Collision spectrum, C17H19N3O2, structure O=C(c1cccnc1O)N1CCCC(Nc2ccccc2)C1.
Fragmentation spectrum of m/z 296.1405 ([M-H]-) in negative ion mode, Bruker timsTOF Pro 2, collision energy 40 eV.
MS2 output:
<masses>92.0510 93.0218 94.0302 119.0244 121.0173 122.0237 137.0349 150.0425 151.0510 170.0601 175.1236 185.0719 191.0821 203.0826 296.1418</masses>
<heights>100 3 39 2 2 2 4 4 11 3 6 3 3 28 28</heights>
<ann>"C6H6N-" "C5H3NO-" "C5H4NO-" "C6H3N2O-" "C6H3NO2-" "C6H4NO2-" "C6H5N2O2-" "C7H6N2O2-" "C7H7N2O2-" "C11H8NO-" "C11H15N2-" "C11H9N2O-" "C10H11N2O2-" "C11H11N2O2-" "C17H18N3O2-"</ann>
Ion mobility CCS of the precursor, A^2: 172.1
